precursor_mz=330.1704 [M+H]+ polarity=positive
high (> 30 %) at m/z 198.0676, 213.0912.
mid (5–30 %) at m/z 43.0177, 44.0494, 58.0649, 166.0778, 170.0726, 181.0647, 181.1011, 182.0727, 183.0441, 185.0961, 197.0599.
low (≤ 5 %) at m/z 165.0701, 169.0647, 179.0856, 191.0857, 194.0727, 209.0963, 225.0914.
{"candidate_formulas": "C19H23NO4 (+1.3 ppm), C13H29Cl2N3O2 (-1.7 ppm), C9H21F2N7O4 (+2.5 ppm), C14H24ClN5O2 (+3.9 ppm), C9H24FN7O3S (-4.3 ppm); 17 CHNOPSFCl formulas within 5 ppm", "formula": "C19H23NO4", "precursor_ion": "C19H24NO4+", "fragments": "213.0912 C14H13O2+, 198.0676 C13H10O2+, 183.0441 C12H7O2+, 182.0727 C13H10O+, 58.0649 C3H8N+", "smiles": "COc1ccc2c3c1OC1CC(OC(C)=O)C=CC31CCN(C)C2", "name": "O-Acetylgalanthamine", "main_genus": "Narcissus", "instrument": "Orbitrap ID-X", "collision_energy": "NCE 60"}
